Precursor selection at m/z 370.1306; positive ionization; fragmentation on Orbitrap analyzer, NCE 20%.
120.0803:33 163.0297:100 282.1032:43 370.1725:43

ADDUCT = [M+H]+
CANDIDATE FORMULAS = C18H24FNO2S2 (+0.2 ppm), C18H16FN5O3 (-1.1 ppm), C13H16F5N5O2 (+2.5 ppm), C13H20ClN9S (-4.8 ppm); 46 CHNOPSFCl formulas within 5 ppm
FORMULA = C18H16FN5O3
FRAGMENTS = 120.0803 C8H10N+
